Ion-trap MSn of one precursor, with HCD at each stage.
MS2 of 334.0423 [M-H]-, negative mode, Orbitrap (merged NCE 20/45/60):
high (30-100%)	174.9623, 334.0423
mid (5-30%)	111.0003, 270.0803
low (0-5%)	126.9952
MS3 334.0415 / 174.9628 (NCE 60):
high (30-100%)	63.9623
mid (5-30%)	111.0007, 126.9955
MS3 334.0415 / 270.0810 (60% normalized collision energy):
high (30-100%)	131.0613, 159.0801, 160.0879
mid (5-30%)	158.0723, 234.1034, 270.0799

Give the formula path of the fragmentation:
C15H13ClN3O2S-, minus C9H9N3 gives C6H4ClO2S-
{"formula": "C15H14ClN3O2S", "smiles": "Cc1cc2nc(NS(=O)(=O)c3ccc(Cl)cc3)[nH]c2cc1C"}
